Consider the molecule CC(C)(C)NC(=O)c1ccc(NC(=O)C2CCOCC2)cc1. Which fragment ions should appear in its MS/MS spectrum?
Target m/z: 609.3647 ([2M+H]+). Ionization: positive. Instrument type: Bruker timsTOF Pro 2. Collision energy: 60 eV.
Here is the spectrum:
STRONG, over 30%	137.0710 249.1234
MEDIUM, 5 to 30%	85.0648 120.0445 232.0967
WEAK, up to 5%	94.0643 231.1123 305.1844
CCS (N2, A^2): 257.3
